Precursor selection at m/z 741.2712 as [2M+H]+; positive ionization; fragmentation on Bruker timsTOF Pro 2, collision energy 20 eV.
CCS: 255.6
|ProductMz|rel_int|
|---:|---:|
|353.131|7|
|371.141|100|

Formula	C20H19FN2O4
